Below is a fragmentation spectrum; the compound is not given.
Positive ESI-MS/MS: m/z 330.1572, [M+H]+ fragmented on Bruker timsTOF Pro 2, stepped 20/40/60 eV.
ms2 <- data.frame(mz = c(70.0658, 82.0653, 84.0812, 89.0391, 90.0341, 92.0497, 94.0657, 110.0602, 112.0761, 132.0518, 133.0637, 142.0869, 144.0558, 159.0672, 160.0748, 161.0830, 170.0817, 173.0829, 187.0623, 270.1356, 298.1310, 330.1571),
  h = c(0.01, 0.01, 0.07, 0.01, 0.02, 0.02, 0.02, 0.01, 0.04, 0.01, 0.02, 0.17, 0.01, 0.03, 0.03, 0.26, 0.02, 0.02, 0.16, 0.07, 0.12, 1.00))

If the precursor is [M+H]+, then M = 330.1572 - 1.0073 = 329.1499 Da.
Only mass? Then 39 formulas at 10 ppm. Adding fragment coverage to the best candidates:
C13H20FN5O4 0.0 ppm, 99%
C14H24N3O4P -1.6 ppm, 99%
C15H24ClN3O3 -2.1 ppm, 97%
C16H19N5O3 +3.4 ppm, 100%
C16H27NO2S2 +4.9 ppm, 90%
C16H19N5O3 accounts for the largest share of fragment intensity and is selected (+3.4 ppm, RDBE 10).
Formulas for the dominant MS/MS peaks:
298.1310 C15H16N5O2+, loss of methanol (CH4O)
270.1356 C14H16N5O+, loss of C2H4O2
187.0623 C9H7N4O+, loss of C7H13NO2
161.0830 C8H9N4+, loss of C8H11NO3
142.0869 C7H12NO2+, loss of C9H8N4O
112.0761 C6H10NO+, loss of C10H10N4O2
84.0812 C5H10N+, loss of C11H10N4O3; tetrahydropyridinium (piperidine type)
These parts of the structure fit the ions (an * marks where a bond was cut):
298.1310 *C(=O)N1CCCC(C(=O)Nc2cccc(-n3cnnc3)c2)C1
270.1356 *N1CCCC(C(=O)Nc2cccc(-n3cnnc3)c2)C1
187.0623 *C(=O)Nc1cccc(-n2cnnc2)c1
161.0830 *Nc1cccc(-n2cnnc2)c1
Structure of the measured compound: methyl 3-{[3-(4H-1,2,4-triazol-4-yl)phenyl]carbamoyl}piperidine-1-carboxylate, C16H19N5O3, COC(=O)N1CCCC(C(=O)Nc2cccc(-n3cnnc3)c2)C1.
